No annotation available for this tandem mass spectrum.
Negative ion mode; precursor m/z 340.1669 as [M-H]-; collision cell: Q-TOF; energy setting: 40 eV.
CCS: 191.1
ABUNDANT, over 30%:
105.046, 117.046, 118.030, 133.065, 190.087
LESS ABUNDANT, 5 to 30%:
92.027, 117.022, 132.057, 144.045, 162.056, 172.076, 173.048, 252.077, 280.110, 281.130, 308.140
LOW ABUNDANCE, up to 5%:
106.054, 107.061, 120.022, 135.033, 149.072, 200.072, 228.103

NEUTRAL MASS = 341.1739
PRECURSOR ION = C19H22N3O3-
FRAGMENTS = 190.087 C11H12NO2-, 117.046 C7H5N2-, 105.046 C6H5N2-
FORMULA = C19H23N3O3
RDBE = 10
GROUPS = amide; methoxy; benzene ring; pyrrolidine; imidazole
SMILES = c1(C(=O)N2CC(OC)CC2c2ncc[nH]2)ccc(OC2CCC2)cc1
